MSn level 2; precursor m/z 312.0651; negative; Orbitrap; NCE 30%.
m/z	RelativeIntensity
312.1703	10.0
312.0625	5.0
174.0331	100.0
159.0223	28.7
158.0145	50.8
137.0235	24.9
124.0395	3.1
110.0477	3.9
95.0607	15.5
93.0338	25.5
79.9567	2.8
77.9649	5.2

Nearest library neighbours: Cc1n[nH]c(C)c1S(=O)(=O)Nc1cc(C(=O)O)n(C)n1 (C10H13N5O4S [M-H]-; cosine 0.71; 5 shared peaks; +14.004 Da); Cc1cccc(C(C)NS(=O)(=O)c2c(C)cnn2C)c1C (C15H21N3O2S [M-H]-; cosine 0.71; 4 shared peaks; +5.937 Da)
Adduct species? [M-H]-
Q: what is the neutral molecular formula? C12H15N3O5S
Give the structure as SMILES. Cc1n[nH]c(C)c1S(=O)(=O)NCc1cc(C(=O)O)c(C)o1
